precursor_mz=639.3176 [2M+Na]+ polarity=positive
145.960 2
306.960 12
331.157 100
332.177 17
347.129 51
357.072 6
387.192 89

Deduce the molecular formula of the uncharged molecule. C18H20N4O
Which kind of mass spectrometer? Bruker timsTOF Pro 2
Energy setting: stepped 20/40 eV
Collision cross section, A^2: 237.0
